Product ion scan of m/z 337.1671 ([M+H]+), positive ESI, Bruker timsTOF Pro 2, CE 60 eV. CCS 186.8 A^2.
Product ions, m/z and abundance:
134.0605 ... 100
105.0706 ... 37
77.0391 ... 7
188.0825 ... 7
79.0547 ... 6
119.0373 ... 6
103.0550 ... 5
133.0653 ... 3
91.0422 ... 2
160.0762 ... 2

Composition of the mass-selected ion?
C19H21N4O2+
Assign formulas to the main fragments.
134.0605 C8H8NO+; 105.0706 C8H9+; 77.0391 C6H5+
What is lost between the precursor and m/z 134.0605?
C11H13N3O
Which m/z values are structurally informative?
77.0391 = phenyl
Which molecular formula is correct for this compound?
C19H20N4O2
Assigned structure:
COc1ccc(-c2nc(CNC(=O)Cc3ccccc3C)n[nH]2)cc1
